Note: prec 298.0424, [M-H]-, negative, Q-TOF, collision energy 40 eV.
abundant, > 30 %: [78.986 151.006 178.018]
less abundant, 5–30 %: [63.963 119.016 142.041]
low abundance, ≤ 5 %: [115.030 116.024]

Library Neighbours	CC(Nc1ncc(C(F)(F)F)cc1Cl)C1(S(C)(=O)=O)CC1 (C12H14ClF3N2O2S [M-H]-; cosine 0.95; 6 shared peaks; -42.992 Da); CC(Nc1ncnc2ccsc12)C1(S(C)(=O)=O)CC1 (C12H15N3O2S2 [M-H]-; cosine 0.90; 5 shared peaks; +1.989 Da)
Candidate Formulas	C12H14ClN3O2S (+0.5 ppm), C7H14ClF4N3OS (+4.9 ppm), C14H15Cl2NO2 (+5.7 ppm), C8H14ClN3O7 (-7.9 ppm); 53 CHNOPSFCl formulas within 10 ppm
Formula	C12H14ClN3O2S
Fragments	178.018 C8H5ClN3-, 151.006 C7H4ClN2-, 142.041 C8H4N3-, 119.016 C4H7O2S-, 78.986 CH3O2S-, 63.963 O2S-
Name	5-chloro-6-{[1-(1-methanesulfonylcyclopropyl)ethyl]amino}pyridine-3-carbonitrile
Smiles	CC(Nc1ncc(C#N)cc1Cl)C1(S(C)(=O)=O)CC1
